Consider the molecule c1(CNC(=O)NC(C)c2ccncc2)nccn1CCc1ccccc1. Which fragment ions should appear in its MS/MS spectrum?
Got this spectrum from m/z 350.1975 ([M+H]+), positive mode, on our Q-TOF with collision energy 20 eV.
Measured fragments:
350.198:312 228.114:302 202.135:999 185.108:510
Collision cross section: 180.2
